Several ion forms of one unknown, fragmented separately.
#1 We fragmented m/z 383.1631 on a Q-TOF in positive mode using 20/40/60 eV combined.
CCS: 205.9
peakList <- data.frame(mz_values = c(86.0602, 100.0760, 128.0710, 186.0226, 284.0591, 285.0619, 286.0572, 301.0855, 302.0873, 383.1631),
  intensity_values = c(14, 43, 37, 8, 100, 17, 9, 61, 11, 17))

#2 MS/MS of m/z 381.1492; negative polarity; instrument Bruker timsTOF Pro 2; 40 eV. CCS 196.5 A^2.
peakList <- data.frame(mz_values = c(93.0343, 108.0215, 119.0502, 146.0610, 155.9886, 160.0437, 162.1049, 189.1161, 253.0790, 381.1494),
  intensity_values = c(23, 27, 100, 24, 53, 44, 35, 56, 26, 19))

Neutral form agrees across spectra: 382.1558 from 383.1631 as [M+H]+, 382.1565 from 381.1492 as [M-H]-.
FORMULA	C18H26N2O5S
FRAGMENTS	from the [M+H]+ precursor, 301.0855 C12H17N2O5S+; 284.0591 C12H14NO5S+; 128.0710 C6H10NO2+; 100.0760 C5H10NO+; 86.0602 C4H8NO+
SMILES	S(=O)(=O)(NC1CCCCC1)c1ccc(OCC(=O)N2CCOCC2)cc1
